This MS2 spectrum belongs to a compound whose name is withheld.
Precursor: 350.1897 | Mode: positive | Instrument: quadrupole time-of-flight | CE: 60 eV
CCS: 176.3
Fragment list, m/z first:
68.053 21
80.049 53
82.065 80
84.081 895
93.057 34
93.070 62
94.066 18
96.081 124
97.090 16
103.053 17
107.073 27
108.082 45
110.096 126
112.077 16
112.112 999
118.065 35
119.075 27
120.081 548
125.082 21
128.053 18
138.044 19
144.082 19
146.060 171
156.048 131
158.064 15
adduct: [M+H]+
formula: C18H27N3O2S
smiles: CCN1CCCC(NC(=O)CSCC(=O)Nc2ccc(C)cc2)C1
name: N-(1-ethylpiperidin-3-yl)-2-({[(4-methylphenyl)carbamoyl]methyl}sulfanyl)acetamide
